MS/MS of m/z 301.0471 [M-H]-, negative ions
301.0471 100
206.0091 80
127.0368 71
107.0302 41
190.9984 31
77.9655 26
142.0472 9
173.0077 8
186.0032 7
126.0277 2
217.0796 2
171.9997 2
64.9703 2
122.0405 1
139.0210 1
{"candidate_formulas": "C7H16ClN4O5P (-1.0 ppm), C12H12F2N2O3S (+2.3 ppm), C9H11ClN6O4 (+4.5 ppm), C12H12F6S (-6.7 ppm), C14H19ClOS2 (-7.3 ppm); 66 CHNOPSFCl formulas within 10 ppm", "formula": "C12H12F2N2O3S", "smiles": "Cc1cc(CNS(=O)(=O)c2cc(F)c(C)cc2F)on1", "instrument": "Bruker timsTOF Pro 2", "collision_energy": "stepped 20/40/60 eV", "ccs": "164.1"}
